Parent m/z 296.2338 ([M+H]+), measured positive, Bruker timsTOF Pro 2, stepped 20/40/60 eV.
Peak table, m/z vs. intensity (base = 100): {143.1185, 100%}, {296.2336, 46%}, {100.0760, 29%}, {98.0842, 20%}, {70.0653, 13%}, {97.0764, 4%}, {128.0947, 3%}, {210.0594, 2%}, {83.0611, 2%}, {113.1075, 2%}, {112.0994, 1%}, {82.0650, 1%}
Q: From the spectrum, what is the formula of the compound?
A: C16H29N3O2
Q: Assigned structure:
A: CCN(C(=O)CN1CCN(CCO)CC1)C1=CCCCC1
